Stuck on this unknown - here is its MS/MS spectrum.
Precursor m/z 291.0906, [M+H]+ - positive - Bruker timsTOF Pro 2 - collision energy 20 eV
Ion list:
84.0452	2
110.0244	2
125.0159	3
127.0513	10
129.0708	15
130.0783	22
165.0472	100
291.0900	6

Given [M+H]+, one obtains M = 291.0906 - 1.0073 = 290.0833 Da.
formula_candidates=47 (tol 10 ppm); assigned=C15H15ClN2O2; error=+3.9 ppm; rdbe=9
Assigned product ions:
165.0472 C10H10Cl+, loss of C5H6N2O2
130.0783 C10H10+, loss of C5H6ClN2O2
129.0708 C10H9+, loss of C5H7ClN2O2
127.0513 C5H7N2O2+, loss of C10H9Cl
125.0159 C7H6Cl+, loss of C8H10N2O2; chlorobenzyl
Pieces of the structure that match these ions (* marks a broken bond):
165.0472 *C1CC(c2ccc(Cl)cc2)C1
130.0783 *c1ccc(C2CC(*)C2)cc1
129.0708 *c1ccc(C2CC(*)C2)cc1
127.0513 *NC(=O)c1ncc(C)o1
What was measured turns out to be Cc1cnc(C(=O)NC2CC(c3ccc(Cl)cc3)C2)o1, i.e. C15H15ClN2O2.
